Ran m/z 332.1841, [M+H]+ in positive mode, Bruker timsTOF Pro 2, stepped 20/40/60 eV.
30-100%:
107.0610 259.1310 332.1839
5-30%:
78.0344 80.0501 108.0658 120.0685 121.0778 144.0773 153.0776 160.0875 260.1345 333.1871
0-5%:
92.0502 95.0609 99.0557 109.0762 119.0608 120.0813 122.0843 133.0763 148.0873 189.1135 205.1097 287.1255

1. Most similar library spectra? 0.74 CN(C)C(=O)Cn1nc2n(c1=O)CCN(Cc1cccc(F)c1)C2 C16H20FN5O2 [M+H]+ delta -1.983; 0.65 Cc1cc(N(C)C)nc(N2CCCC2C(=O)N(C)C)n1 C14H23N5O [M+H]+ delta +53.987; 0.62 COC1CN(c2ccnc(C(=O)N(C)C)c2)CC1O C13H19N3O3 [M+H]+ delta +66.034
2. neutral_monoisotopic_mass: 331.1757
3. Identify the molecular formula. C15H21N7O2
4. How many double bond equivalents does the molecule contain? 9
5. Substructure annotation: amide; tertiary amine; pyridine
6. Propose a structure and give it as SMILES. CN(C)C(=O)Cn1nc2n(c1=O)CCN(Cc1ccnc(N)c1)C2
